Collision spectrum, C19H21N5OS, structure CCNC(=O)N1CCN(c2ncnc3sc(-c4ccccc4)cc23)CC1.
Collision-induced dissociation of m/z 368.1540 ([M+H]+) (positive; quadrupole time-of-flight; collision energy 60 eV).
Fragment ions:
140.0505 187
186.0380 273
211.0331 788
213.0489 451
226.0564 134
227.0649 652
228.0621 275
240.0600 266
252.0601 189
254.0759 999
297.1179 201
Collision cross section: 192.1
